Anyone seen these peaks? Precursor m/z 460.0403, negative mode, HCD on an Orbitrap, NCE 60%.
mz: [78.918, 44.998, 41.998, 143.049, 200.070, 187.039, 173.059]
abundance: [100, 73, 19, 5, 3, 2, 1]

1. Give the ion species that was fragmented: [M+HCOO]-
2. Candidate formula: C20H18BrNO4
3. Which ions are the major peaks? 41.998 CNO-
4. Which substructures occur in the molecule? amide, alcohol, methoxy, benzene ring, furan, aryl bromide
5. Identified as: 2-bromo-N-{2-[4-(furan-2-yl)phenyl]-2-hydroxyethyl}-5-methoxybenzamide
6. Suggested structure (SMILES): COc1ccc(Br)c(C(=O)NCC(O)c2ccc(-c3ccco3)cc2)c1
